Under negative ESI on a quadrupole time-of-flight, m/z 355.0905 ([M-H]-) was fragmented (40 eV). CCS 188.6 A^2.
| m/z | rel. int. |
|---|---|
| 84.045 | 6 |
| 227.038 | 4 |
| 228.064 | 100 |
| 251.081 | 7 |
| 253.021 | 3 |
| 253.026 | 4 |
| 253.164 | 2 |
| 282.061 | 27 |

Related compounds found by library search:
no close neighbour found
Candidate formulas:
C16H15F3N2O4 (-1.7 ppm), C9H21ClF3N4O3P (-4.0 ppm), C12H25N2O4PS2 (-4.4 ppm), C19H17ClF4 (+6.4 ppm), C13H19ClF2N2O5 (+7.6 ppm); 114 CHNOPSFCl formulas within 10 ppm
Based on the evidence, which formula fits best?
C16H15F3N2O4
Q: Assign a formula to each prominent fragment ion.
251.081 C13H10F3N2-, 228.064 C11H9F3NO-, 84.045 C4H6NO-
Rings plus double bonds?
9
Molecular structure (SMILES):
O=C(NC1(C(=O)O)CC1)c1cc(N2CCCC2=O)cc(C(F)(F)F)c1
